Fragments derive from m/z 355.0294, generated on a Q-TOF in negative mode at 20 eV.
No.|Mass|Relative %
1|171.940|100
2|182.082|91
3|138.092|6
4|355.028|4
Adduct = [M-H]-
Formula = C14H17BrN2O4
Smiles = O=C(O)C1CCCN(C(=O)CCn2cc(Br)ccc2=O)C1
